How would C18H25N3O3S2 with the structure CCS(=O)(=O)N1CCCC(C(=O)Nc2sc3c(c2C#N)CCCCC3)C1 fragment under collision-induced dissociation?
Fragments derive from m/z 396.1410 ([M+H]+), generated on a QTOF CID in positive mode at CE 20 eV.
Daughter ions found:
large (30-100%):
176.0744 [C7H14NO2S+]	204.0693 [C8H14NO3S+]
medium (5-30%):
178.0706	206.0664	396.1407 [C18H26N3O3S2+]
small (0-5%):
122.0269 [C3H8NO2S+]
